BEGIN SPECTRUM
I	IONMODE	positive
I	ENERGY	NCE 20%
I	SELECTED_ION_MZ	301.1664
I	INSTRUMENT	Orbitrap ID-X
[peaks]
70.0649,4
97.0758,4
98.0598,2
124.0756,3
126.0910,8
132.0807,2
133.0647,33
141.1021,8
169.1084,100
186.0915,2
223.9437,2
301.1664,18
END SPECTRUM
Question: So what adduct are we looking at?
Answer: [M+H]+
Question: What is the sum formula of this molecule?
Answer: C16H20N4O2
Question: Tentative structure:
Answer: OC1c2ccccc2CC1n1cc(CN2CCOCC2)nn1
